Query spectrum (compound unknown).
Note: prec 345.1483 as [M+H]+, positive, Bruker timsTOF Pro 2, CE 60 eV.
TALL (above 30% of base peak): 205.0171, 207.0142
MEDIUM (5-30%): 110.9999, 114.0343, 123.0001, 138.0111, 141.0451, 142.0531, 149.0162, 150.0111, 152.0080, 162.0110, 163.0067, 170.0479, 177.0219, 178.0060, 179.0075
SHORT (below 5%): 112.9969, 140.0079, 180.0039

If [M+H]+ is correct, the neutral compound is 345.1483 - 1.0073 = 344.1410 Da.
Note: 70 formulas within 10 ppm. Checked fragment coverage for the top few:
C13H18F2N6O3 +0.5 ppm, 56%
C18H21ClN4O +1.8 ppm, 80%
C17H21N4O2P +2.4 ppm, 75%
On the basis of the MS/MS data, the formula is C18H21ClN4O (+1.8 ppm; 10 rings and double bonds).
Product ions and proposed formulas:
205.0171 C10H6ClN2O+, loss of C8H16N2
177.0219 C9H6ClN2+, loss of C9H16N2O
162.0110 C9H5ClN+, loss of C9H17N3O
142.0531 C9H6N2+, loss of C9H16ClN2O
141.0451 C9H5N2+, loss of C9H17ClN2O
110.9999 C6H4Cl+, loss of C12H18N4O
Output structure O=C(c1cnn(-c2ccc(Cl)cc2)c1)N(CC1CCCN1)C1CC1, formula C18H21ClN4O.
